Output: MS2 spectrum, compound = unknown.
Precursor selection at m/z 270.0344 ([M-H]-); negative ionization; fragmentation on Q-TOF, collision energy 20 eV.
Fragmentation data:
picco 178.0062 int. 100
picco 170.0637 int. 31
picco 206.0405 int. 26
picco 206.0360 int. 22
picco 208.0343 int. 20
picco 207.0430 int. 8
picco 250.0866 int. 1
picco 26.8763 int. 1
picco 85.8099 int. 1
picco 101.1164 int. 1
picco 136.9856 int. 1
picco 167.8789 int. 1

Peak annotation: 206.0360 C11H9ClNO-, 178.0062 C9H5ClNO-. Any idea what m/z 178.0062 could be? C9H5ClNO-. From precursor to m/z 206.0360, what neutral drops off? CHFO2. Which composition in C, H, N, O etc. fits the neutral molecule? C12H11ClFNO3. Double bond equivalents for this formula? 7. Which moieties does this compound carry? carboxylic acid, amide, benzene ring, pyrrolidine, aryl fluoride, aryl chloride. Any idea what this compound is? (2R)-1-(5-chloro-2-fluorobenzoyl)pyrrolidine-2-carboxylic acid. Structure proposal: C1CCC(C(=O)O)N1C(=O)c1cc(Cl)ccc1F.
